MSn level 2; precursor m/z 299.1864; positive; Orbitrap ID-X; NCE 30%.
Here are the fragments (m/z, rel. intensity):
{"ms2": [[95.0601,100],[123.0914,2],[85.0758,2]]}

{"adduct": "[M+H]+", "formula": "C17H22N4O", "precursor_ion": "C17H23N4O+", "fragments": "95.0601 C5H7N2+", "smiles": "Cn1nccc1CN1CCN(C(=O)Cc2ccccc2)CC1"}
